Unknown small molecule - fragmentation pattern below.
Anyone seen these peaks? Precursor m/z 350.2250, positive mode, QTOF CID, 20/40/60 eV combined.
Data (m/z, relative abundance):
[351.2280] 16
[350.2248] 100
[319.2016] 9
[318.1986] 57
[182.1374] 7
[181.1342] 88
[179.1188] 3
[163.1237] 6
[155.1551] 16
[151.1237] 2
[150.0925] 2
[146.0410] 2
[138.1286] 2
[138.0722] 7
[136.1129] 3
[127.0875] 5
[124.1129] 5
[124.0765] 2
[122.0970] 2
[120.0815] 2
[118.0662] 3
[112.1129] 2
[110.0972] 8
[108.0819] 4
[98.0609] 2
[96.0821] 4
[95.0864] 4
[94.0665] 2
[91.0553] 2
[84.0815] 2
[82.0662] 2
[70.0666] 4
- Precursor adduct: [M+H]+
- Neutral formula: C19H28FN3O2
- Give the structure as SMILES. COC(CNC(=O)N1CCCC2CN(C)CCC21)c1ccc(F)cc1
